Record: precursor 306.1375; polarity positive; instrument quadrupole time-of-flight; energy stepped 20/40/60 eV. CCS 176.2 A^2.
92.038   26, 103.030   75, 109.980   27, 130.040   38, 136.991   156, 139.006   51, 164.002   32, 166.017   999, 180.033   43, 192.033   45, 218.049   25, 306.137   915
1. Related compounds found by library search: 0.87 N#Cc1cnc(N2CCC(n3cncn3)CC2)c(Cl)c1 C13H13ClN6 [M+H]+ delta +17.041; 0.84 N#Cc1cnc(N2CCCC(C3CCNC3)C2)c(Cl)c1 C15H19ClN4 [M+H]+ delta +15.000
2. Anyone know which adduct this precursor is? [M+H]+
3. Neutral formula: C16H20ClN3O
4. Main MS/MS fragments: 166.017 C7H5ClN3+, 136.991 C6H2ClN2+, 103.030 C6H3N2+
5. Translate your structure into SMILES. N#Cc1cnc(N2CCC(C3CCCOC3)CC2)c(Cl)c1
6. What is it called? 5-chloro-6-[4-(oxan-3-yl)piperidin-1-yl]pyridine-3-carbonitrile
